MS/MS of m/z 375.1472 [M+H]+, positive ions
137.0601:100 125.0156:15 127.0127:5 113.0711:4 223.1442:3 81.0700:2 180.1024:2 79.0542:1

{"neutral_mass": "374.1397", "formula": "C20H23ClN2O3", "diagnostic_ions": "125.0156 = chlorobenzyl", "smiles": "CCc1oc(C(=O)N2CCN(C(=O)Cc3ccccc3Cl)CC2)cc1C", "instrument": "Bruker timsTOF Pro 2", "collision_energy": "40 eV", "ccs": "190.1"}
